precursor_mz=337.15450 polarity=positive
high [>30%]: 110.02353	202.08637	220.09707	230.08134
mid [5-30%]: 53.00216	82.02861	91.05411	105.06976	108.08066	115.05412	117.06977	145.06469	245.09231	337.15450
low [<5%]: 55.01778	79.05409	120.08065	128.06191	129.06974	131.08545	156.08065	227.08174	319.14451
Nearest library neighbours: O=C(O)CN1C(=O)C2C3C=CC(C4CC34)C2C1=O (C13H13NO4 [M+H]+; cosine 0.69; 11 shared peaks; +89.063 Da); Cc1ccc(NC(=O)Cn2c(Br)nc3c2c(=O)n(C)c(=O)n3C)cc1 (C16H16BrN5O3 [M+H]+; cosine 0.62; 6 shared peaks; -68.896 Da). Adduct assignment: [M+H]+. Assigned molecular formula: C20H20N2O3. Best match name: 2-(1,3-dioxooctahydro-4,6-ethenocyclopropa[f]isoindol-2(1H)-yl)-N-(3-methylphenyl)acetamide. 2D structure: Cc1cccc(NC(=O)CN2C(=O)C3C4C=CC(C5CC45)C3C2=O)c1. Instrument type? Orbitrap ID-X, MSn scans merged into one pseudo-MS2. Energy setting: NCE 20/30/40/60 merged.
